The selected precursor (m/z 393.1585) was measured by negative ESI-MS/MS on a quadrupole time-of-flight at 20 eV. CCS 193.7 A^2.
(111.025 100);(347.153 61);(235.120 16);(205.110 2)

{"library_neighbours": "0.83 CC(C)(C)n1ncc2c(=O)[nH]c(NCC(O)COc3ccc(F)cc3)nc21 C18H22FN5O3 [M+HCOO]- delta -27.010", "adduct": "[M+HCOO]-", "formula": "C17H21FN4O3", "smiles": "OC(CNc1cc(N2CCOCC2)ncn1)COc1ccc(F)cc1", "name": "1-(4-fluorophenoxy)-3-{[6-(morpholin-4-yl)pyrimidin-4-yl]amino}propan-2-ol"}
